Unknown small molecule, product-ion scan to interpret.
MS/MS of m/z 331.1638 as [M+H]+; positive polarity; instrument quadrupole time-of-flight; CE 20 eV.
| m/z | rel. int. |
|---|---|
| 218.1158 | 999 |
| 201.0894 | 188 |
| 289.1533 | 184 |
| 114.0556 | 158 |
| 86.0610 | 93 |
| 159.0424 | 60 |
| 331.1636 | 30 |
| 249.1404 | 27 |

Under [M+H]+, neutral M equals 331.1638 - 1.0073 = 330.1565 Da.
Accurate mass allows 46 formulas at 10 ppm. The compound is C16H21F3N2O2 (+3.1 ppm, 6 rings plus double bonds).
Explaining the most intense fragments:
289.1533 C14H20F3N2O+, loss of ketene (C2H2O)
218.1158 C11H15F3N+, loss of C5H7NO2
201.0894 C11H12F3+, loss of C5H10N2O2
114.0556 C5H8NO2+, loss of C11H14F3N
86.0610 C4H8NO+, loss of C12H14F3NO
Substructure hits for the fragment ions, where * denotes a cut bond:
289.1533 *NC(C)C(=O)NCC(C)(C)c1cccc(C(F)(F)F)c1
218.1158 *NCC(C)(C)c1cccc(C(F)(F)F)c1
201.0894 *CC(C)(C)c1cccc(C(F)(F)F)c1
114.0556 *C(=O)C(C)NC(C)=O
The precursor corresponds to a C16H21F3N2O2 species with structure CC(=O)NC(C)C(=O)NCC(C)(C)c1cccc(C(F)(F)F)c1.
